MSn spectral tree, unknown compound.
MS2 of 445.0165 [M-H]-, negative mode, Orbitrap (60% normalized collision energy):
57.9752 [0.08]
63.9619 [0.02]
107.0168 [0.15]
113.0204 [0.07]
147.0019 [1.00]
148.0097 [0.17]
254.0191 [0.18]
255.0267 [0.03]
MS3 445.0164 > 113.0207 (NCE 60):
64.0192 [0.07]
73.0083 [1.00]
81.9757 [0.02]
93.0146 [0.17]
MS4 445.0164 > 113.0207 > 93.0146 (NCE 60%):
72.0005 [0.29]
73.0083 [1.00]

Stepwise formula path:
C17H15F2N2O4S3- -(C11H12N2O4S3)-> C6H3F2- -(FH)-> C6H2F-
{"formula": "C17H16F2N2O4S3", "name": "1-(3,5-DIFLUOROPHENYL)-N-[2-(PROPANE-1-SULFONYL)-1,3-BENZOTHIAZOL-6-YL]METHANESULFONAMIDE", "smiles": "S(=O)(=O)(CCC)c1nc2ccc(NS(=O)(=O)Cc3cc(F)cc(F)c3)cc2s1"}
